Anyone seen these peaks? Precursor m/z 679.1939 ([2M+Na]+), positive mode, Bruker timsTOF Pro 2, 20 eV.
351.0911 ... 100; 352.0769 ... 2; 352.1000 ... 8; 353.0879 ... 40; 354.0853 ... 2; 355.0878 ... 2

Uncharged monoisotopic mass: 328.1012. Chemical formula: C15H21ClN2O2S. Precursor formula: C30H42Cl2N4NaO4S2+.
